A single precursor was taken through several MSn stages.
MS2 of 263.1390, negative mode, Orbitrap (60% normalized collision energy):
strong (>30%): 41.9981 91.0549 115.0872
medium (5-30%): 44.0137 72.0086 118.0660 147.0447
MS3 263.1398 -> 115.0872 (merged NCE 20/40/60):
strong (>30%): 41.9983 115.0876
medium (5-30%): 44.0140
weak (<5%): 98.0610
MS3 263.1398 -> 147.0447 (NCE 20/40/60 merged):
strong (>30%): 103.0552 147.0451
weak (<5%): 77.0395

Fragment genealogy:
C14H19N2O3- -(C9H8O2)-> C5H11N2O-
C14H19N2O3- -(C5H12N2O)-> C9H7O2-
Question: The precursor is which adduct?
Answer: [M-H]-
Question: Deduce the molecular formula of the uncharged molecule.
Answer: C14H20N2O3
Question: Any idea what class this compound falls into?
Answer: Organic acids and derivatives > Carboxylic acids and derivatives > Amino acids, peptides, and analogues
Question: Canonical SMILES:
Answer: CC(C)C(N)C(=O)NC(Cc1ccccc1)C(=O)O
Question: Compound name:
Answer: H-val-phe-oh
